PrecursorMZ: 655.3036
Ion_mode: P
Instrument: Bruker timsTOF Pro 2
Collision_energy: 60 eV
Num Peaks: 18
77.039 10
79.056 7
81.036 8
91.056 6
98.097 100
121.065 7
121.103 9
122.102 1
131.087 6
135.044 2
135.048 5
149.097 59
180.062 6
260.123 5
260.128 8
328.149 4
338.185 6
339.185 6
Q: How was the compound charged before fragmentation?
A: [2M+H]+
Q: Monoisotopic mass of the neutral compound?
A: 327.1471
Q: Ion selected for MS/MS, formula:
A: C38H43N2O8+
Q: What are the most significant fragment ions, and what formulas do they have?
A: 260.128 C15H18NO3+; 149.097 C10H13O+; 121.103 C9H13+; 98.097 C6H12N+; 77.039 C6H5+
Q: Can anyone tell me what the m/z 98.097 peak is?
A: C6H12N+
Q: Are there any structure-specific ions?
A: 91.056 = benzyl/tropylium, 77.039 = phenyl
Q: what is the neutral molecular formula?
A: C19H21NO4
Q: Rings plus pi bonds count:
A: 10
Q: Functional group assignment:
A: carboxylic acid, amide, benzene ring, piperidine, furan
Q: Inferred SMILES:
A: CC1CCN(C(=O)Cc2ccc(C(=O)O)cc2)C(c2ccco2)C1
